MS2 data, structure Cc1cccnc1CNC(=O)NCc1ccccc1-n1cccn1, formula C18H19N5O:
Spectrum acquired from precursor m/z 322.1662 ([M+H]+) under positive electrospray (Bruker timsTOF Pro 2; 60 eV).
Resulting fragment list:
#M/Z, relative abundance, annotation
77.0386, 17, C6H5+
79.0542, 18, C6H7+
103.0544, 6, 
106.0653, 100, C7H8N+
117.0578, 10, C8H7N+
130.0655, 34, 
149.0703, 3, C8H9N2O+
157.0763, 15, C10H9N2+
Collision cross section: 173.4
